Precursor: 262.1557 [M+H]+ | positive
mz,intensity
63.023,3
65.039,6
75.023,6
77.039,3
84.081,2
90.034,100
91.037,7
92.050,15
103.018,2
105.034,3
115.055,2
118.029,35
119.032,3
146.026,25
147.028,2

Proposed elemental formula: C14H19N3O2. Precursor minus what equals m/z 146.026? C6H16N2. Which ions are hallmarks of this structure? 105.034 = benzoyl; 84.081 = tetrahydropyridinium (piperidine type); 77.039 = phenyl. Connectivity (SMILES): CC1CCCN(C(=O)c2cccc(NC(N)=O)c2)C1. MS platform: Bruker timsTOF Pro 2. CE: 60 eV. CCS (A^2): 160.7.
